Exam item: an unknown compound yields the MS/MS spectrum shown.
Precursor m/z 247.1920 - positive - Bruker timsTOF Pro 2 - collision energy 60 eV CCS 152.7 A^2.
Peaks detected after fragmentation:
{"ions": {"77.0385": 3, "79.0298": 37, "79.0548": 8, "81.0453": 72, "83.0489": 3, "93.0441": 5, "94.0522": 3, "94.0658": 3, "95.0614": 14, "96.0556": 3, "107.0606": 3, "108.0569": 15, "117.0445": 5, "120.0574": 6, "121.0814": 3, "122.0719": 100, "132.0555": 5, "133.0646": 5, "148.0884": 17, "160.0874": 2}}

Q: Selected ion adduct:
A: [M+H]+
Q: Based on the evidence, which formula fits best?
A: C14H22N4
Q: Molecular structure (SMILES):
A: c1cnc(N2CCCC(N3CCCC3)CC2)cn1
